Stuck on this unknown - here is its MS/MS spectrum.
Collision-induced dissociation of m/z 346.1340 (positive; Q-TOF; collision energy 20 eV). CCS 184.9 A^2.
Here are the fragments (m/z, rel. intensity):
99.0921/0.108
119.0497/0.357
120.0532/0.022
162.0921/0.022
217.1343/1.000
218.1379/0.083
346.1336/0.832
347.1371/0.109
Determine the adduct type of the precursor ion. [M+H]+
What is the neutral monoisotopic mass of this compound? 345.1259
Precursor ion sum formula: C16H20N5O2S+
What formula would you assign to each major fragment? 217.1343 C13H17N2O+, 119.0497 C8H7O+, 99.0921 C5H11N2+
Give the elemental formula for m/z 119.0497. C8H7O+
The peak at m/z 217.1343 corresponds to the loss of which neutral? C3H3N3OS
Molecular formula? C16H19N5O2S
Double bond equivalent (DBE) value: 10
Notes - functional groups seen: amide; tertiary amine; benzene ring; piperazine
In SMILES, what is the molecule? c1(C)ccc(C(=O)N2CCN(CC(=O)Nc3nncs3)CC2)cc1
Molecule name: 2-[4-(4-methylbenzoyl)piperazin-1-yl]-N-(1,3,4-thiadiazol-2-yl)acetamide
